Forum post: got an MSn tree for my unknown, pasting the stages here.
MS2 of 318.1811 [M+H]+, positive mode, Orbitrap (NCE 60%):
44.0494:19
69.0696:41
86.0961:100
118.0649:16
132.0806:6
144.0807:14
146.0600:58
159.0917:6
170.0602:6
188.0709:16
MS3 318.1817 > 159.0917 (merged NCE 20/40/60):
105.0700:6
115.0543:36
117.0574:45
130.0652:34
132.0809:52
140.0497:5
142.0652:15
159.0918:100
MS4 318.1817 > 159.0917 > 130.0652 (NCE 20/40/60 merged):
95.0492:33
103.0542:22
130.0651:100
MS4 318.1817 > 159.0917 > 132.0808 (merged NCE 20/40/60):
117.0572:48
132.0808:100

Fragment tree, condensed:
C17H24N3O3+ -(C7H13NO3)-> C10H11N2+ -(CH3N)-> C9H8N+
C17H24N3O3+ -(C7H13NO3)-> C10H11N2+ -(CHN)-> C9H10N+
Formula: C17H23N3O3
Class: Organic acids and derivatives > Carboxylic acids and derivatives > Amino acids, peptides, and analogues
Smiles: CCC(C)C(N)C(=O)NC(Cc1c[nH]c2ccccc12)C(=O)O
Name: isoleucyltryptophan
